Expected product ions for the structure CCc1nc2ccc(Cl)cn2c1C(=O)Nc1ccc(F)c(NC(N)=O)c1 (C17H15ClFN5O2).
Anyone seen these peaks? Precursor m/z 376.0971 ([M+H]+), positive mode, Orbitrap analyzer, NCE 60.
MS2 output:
ProductMz | I | label
111.9953 | 2 | 
117.0573 | 2 | 
130.0054 | 55 | 
144.0683 | 5 | 
151.0302 | 4 | C7H4FN2O+
152.0264 | 2 | 
153.0214 | 9 | C7H6ClN2+
165.0217 | 2 | C8H6ClN2+
166.0293 | 70 | 
179.0371 | 100 | C9H8ClN2+
180.0443 | 2 | 
181.0528 | 99 | C9H10ClN2+
207.0321 | 71 | C10H8ClN2O+
359.0698 | 3 | C17H13ClFN4O2+
